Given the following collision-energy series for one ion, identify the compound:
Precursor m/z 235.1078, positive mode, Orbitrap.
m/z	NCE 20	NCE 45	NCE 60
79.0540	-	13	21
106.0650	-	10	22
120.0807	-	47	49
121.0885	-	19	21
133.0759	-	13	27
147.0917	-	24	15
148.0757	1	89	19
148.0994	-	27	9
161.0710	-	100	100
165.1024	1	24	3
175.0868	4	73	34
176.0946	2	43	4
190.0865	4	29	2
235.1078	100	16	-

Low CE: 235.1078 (C12H15N2O3+) most intense. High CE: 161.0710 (C9H9N2O+) most intense.
Q: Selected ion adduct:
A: [M+H]+
Q: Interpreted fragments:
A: 176.0946 C10H12N2O+, 175.0868 C10H11N2O+, 161.0710 C9H9N2O+, 148.0994 C9H12N2+, 147.0917 C9H11N2+, 133.0759 C8H9N2+
Q: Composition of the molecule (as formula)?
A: C12H14N2O3
Q: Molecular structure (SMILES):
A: Cc1nc2onc(C)c2c(C)c1CCC(=O)O
